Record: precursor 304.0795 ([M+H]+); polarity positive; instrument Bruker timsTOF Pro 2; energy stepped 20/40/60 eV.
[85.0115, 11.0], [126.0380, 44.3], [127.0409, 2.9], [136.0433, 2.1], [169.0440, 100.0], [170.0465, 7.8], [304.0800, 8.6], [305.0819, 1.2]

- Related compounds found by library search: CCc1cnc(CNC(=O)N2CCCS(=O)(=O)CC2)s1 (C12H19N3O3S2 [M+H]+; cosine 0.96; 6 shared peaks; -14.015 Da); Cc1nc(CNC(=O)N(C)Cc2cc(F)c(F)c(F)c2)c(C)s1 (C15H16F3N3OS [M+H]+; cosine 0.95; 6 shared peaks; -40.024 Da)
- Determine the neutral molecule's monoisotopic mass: 303.0711
- Anyone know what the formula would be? C11H17N3O3S2
- Formula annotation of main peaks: 169.0440 C7H9N2OS+, 126.0380 C6H8NS+
- Suggested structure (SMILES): Cc1nc(CCNC(=O)N2CCS(=O)(=O)CC2)cs1
